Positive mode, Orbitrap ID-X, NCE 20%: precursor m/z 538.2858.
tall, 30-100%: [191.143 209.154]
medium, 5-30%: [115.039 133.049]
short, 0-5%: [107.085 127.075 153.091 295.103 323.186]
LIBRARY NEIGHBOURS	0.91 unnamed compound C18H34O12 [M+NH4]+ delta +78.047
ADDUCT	[M+NH4]+
FORMULA	C24H40O12
CLASS	Fatty Acyls / Fatty acyl glycosides
NP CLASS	Terpenoids / Apocarotenoids / Megastigmanes
SMILES	CC(C=CC1(O)C(C)CC(=O)CC1(C)C)OC1OC(COC2OCC(O)C(O)C2O)C(O)C(O)C1O
REPORTED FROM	Alangium platanifolium
